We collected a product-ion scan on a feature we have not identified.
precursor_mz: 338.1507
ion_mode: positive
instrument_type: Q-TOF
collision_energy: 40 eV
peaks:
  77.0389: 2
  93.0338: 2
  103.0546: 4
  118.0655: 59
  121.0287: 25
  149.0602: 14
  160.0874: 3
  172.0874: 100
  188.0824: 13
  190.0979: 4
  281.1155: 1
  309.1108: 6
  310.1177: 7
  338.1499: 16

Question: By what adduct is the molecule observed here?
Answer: [M+H]+
Question: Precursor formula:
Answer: C19H20N3O3+
Question: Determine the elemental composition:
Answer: C19H19N3O3
Question: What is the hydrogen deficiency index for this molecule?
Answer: 12
Question: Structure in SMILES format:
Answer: CCOc1ccc(C(=O)OCc2nnc(-c3ccccc3)n2C)cc1
